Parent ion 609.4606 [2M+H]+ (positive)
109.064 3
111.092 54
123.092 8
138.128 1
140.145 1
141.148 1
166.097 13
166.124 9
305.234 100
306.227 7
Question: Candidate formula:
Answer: C17H28N4O
Question: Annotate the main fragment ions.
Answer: 305.234 C17H29N4O+, 166.124 C10H16NO+, 166.097 C8H12N3O+, 123.092 C7H11N2+, 111.092 C6H11N2+
Question: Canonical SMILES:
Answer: CCc1nn(C)cc1CNC(=O)N1CC(C)C2CCCCC21
Question: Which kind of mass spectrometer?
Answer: Bruker timsTOF Pro 2
Question: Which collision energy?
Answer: 20/40/60 eV combined
Question: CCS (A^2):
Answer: 261.1
